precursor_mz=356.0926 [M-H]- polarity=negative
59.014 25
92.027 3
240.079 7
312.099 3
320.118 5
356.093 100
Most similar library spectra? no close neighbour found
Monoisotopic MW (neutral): 357.1011
Which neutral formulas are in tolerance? C14H19N3O6S (+1.2 ppm), C16H21Cl2N3O2 (-3.4 ppm), C19H16FNO5 (-3.8 ppm); 51 CHNOPSFCl formulas within 5 ppm
What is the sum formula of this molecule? C16H21Cl2N3O2
Diagnostic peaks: 59.014 = acetate or sugar cross-ring ion
Propose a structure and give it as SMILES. Cn1c(CCCC(=O)O)nc2cc(N(CCCl)CCCl)ccc21
Which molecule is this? Bendamustine
Instrument: Orbitrap ID-X
CE: merged NCE 20/30/60
